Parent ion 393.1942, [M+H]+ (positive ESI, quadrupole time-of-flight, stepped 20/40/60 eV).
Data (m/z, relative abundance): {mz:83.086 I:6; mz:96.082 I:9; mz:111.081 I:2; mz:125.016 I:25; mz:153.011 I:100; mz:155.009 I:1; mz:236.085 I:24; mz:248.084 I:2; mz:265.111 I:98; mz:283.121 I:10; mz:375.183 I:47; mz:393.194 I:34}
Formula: C21H29ClN2O3
Smiles: Cc1c(Cl)cccc1C(=O)NCC1(O)CCN(C(=O)C2CC(C)(C)C2)CC1
